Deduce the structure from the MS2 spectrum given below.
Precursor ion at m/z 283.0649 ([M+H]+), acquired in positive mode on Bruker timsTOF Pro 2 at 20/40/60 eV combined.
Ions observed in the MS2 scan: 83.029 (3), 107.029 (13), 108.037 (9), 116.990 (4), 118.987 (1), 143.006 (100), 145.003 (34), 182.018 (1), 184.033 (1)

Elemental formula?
C13H12ClFN2O2
Groups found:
amide; benzene ring; aryl fluoride; aryl chloride
Candidate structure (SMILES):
Cc1cc(C(=O)N(C)Cc2c(F)cccc2Cl)no1
